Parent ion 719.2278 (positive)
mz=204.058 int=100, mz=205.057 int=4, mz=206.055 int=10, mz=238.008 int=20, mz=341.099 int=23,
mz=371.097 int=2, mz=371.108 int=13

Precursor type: [2M+Na]+
Neutral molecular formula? C19H21FO3S
Annotated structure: CC(C)c1ccc(CS(=O)Cc2cc(F)cc3c2OCOC3)cc1
MS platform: Bruker timsTOF Pro 2
CE: 60 eV
Collision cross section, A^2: 255.3
